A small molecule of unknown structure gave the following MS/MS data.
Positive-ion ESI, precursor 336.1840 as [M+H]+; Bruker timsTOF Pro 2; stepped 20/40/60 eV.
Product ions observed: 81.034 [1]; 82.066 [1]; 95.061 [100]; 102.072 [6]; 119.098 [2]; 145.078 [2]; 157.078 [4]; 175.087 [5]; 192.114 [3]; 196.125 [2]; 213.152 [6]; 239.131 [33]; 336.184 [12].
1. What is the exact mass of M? 335.1758
2. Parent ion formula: C16H23FN5O2+
3. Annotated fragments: 239.131 C11H16FN4O+; 102.072 C5H9FN+; 95.061 C5H7N2+
4. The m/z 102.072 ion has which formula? C5H9FN+
5. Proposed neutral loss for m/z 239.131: C5H7NO
6. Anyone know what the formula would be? C16H22FN5O2
7. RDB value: 8
8. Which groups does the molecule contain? tertiary amine, urea, pyrrolidine, furan, pyrazole
9. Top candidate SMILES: C1(F)CC(CNC(=O)NCc2ccoc2)N(Cc2ccnn2C)C1
